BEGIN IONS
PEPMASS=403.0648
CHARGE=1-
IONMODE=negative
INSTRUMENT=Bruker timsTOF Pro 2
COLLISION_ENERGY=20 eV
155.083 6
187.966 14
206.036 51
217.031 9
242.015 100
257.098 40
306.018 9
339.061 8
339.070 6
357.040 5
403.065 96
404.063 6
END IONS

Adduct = [M-H]-
Formula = C17H22Cl2N2O3S
Groups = amide; benzene ring; pyrrolidine; aryl chloride
Smiles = CC(CCS(C)=O)NC(=O)C1CCCN1C(=O)c1cc(Cl)cc(Cl)c1
Name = 1-(3,5-dichlorobenzoyl)-N-(4-methanesulfinylbutan-2-yl)pyrrolidine-2-carboxamide
